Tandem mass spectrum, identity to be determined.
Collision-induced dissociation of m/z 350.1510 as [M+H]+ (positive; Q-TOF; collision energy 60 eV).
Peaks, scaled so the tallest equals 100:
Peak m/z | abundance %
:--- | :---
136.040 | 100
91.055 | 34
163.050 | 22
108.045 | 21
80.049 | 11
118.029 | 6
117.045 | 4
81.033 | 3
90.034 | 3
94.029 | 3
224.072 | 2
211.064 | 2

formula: C20H19N3O3
smiles: O=C(OCC1CC(=O)N(Cc2ccccc2)C1)c1ccn2cncc2c1
name: (1-benzyl-5-oxopyrrolidin-3-yl)methyl imidazo[1,5-a]pyridine-7-carboxylate
